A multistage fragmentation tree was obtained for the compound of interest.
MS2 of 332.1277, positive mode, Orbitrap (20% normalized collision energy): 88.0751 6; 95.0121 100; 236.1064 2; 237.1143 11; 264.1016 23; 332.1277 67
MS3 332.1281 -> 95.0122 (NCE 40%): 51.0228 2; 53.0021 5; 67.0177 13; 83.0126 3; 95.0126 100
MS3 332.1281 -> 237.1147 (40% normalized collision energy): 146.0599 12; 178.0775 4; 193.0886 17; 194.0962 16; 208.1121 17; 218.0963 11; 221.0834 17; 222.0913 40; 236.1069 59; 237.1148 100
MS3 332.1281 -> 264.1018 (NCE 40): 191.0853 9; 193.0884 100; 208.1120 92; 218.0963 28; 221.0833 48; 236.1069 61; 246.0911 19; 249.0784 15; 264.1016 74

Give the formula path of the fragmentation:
C21H18NO3+ -(C16H15NO)-> C5H3O2+
C21H18NO3+ -(C5H3O2)-> C16H15NO+
C21H18NO3+ -(C4H4O)-> C17H14NO2+
Q: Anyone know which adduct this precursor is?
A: [M+H-H2O]+
Q: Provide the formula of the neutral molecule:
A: C21H19NO4
Q: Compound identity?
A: N-{3-[1-methyl-2-(4-methylphenyl)-2-oxoethoxy]phenyl}-2-furamide
Q: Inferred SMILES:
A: Cc1ccc(C(=O)C(C)Oc2cccc(NC(=O)c3ccco3)c2)cc1
